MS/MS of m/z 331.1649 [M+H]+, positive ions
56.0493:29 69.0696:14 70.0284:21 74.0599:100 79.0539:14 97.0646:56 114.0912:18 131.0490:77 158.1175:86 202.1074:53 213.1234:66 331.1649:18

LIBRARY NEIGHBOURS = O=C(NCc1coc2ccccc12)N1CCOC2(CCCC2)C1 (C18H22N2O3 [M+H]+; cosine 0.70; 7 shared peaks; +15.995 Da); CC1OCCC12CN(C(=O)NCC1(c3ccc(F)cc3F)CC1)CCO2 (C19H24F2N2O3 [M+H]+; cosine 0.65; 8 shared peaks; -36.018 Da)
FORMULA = C18H22N2O4
FRAGMENTS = 213.1234 C10H17N2O3+; 158.1175 C8H16NO2+; 131.0490 C9H7O+; 97.0646 C6H9O+; 74.0599 C3H8NO+
GROUPS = urea, benzene ring, morpholine, furan
SMILES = O=C(NCc1coc2ccccc12)N1CCOC2(CCCOC2)C1
INSTRUMENT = Orbitrap ID-X
COLLISION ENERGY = stepped or merged NCE 20/30/60
